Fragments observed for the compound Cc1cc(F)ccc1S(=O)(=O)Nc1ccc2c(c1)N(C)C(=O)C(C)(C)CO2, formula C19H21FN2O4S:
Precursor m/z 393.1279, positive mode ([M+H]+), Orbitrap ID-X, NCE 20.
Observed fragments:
220.121 100 C12H16N2O2+
323.086 46 C15H16FN2O3S+
205.097 11 C11H13N2O2+
393.128 3 C19H22FN2O4S+
